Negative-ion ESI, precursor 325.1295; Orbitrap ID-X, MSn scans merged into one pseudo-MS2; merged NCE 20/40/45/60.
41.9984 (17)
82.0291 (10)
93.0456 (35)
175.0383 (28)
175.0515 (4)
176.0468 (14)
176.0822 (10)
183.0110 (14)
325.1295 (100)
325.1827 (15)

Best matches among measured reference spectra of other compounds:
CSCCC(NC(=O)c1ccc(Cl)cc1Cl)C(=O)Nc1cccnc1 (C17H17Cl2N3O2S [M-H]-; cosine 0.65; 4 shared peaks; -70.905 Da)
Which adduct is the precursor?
[M-H]-
Elemental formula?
C17H18N4O3
Fragment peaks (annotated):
176.0468 C8H6N3O2-, 175.0383 C8H5N3O2-, 93.0456 C5H5N2-, 82.0291 C4H4NO-, 41.9984 CNO-
Key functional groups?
amide; methoxy; urea; benzene ring; pyridine
Best-matching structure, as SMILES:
COc1ccccc1N1CCN(CC(=O)Nc2cccnc2)C1=O
